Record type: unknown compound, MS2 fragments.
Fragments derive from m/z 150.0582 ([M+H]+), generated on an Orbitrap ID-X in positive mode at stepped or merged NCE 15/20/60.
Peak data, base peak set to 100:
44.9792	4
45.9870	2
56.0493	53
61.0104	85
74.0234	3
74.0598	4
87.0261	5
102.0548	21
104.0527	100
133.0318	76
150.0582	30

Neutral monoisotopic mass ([M+H]+): 150.0582 - 1.0073 = 149.0509 Da
We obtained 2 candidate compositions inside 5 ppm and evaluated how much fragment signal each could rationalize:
C5H11NO2S -0.8 ppm, 100%
C3H5F2N5 -2.5 ppm, 37%
m/z 104.0527 is explained by C5H11NO2S as C4H10NS+; no subformula of C3H5F2N5 matches it.
Since C5H11NO2S explains more fragment intensity than any rival, it was chosen (-0.8 ppm, RDBE 1).
Formulas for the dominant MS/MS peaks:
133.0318 C5H9O2S+, loss of ammonia (H3N)
104.0527 C4H10NS+, loss of formic acid (or H2O + CO) (CH2O2)
102.0548 C4H8NO2+, loss of methanethiol (CH4S)
87.0261 C4H7S+, loss of CH5NO2
74.0598 C3H8NO+, loss of C2H4OS
74.0234 C2H4NO2+, loss of C3H8S
61.0104 C2H5S+, loss of C3H7NO2
56.0493 C3H6N+, loss of C2H6O2S
44.9792 CHS+, loss of C4H11NO2
Q: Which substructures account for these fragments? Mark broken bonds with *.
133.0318 *C(CCSC)C(=O)O
104.0527 *C(N)CCSC
102.0548 *CCC(N)C(=O)O
87.0261 *C(*)CCSC
The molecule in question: methionine (C5H11NO2S), SMILES CSCCC(N)C(=O)O.
